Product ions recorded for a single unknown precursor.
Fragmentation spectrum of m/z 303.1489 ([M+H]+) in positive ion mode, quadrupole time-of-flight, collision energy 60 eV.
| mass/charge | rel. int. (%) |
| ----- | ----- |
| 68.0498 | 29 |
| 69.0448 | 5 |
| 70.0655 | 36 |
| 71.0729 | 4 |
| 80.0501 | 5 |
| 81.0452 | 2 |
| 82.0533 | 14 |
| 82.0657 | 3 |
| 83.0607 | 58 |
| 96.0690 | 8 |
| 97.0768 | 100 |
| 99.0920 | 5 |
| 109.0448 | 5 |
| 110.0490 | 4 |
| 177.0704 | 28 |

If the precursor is [M+H]+, then M = 303.1489 - 1.0073 = 302.1416 Da.
Exam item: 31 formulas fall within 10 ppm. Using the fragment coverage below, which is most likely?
C10H16F2N8O +0.4 ppm, 100%
C12H22N4O3S +1.2 ppm, 100%
C13H15FN8 +4.1 ppm, 99%
C10H19FN8S -7.0 ppm, 100%
Tie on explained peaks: C12H22N4O3S vs C10H16F2N8O. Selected C12H22N4O3S at +1.2 ppm, RDBE 4.
How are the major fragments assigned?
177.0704 C6H13N2O2S+, loss of C6H10N2O
99.0920 C5H11N2+, loss of C7H12N2O3S
97.0768 C5H9N2+, loss of C7H14N2O3S
96.0690 C5H8N2+, loss of C7H15N2O3S
83.0607 C4H7N2+, loss of C8H16N2O3S
82.0533 C4H6N2+, loss of C8H17N2O3S
80.0501 C5H6N+, loss of C7H17N3O3S
70.0655 C4H8N+, loss of C8H15N3O3S
68.0498 C4H6N+, loss of C8H17N3O3S
Candidate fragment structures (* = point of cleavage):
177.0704 *CN1CCN(S(C)(=O)=O)CC1
99.0920 *CN1CCN(*)CC1
97.0768 *CN1CCN(*)CC1
96.0690 *CN1CCN(*)CC1
Structure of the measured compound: 1-[(5-tert-butyl-1,2,4-oxadiazol-3-yl)methyl]-4-methanesulfonylpiperazine, C12H22N4O3S, CC(C)(C)c1nc(CN2CCN(S(C)(=O)=O)CC2)no1.
